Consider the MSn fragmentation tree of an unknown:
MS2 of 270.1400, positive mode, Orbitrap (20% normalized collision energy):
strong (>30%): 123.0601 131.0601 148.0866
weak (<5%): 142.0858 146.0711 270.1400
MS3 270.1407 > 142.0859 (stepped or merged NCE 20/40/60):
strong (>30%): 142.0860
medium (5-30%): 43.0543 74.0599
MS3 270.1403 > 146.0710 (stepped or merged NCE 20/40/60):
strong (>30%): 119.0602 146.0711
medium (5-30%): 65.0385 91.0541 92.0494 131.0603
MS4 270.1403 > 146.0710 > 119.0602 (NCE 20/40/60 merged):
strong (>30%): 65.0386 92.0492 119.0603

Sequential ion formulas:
C16H17FN3+ -(C8H9F)-> C8H8N3+ -(CHN)-> C7H7N2+
- Fragmented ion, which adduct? [M+H]+
- Predicted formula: C16H16FN3
- 2D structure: CC(NCc1ccc2cn[nH]c2c1)c1ccccc1F
